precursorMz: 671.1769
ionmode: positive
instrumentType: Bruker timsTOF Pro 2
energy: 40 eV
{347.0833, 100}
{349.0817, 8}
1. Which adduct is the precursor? [2M+Na]+
2. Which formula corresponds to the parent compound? C18H16N2O2S
